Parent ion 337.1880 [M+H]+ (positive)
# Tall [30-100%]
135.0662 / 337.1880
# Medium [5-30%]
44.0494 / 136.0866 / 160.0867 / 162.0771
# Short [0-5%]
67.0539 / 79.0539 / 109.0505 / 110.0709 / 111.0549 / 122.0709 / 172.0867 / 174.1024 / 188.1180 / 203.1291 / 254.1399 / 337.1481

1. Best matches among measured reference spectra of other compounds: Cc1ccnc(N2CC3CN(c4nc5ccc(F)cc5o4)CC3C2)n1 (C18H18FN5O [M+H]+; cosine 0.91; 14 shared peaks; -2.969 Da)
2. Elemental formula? C17H20N8
3. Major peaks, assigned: 160.0867 C9H10N3+, 136.0866 C7H10N3+, 135.0662 C6H7N4+
4. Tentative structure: Cc1ccnc(N2CC3CN(c4cc(C)nc5ncnn45)CC3C2)n1
5. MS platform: Orbitrap ID-X
6. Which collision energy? merged NCE 20/45/60
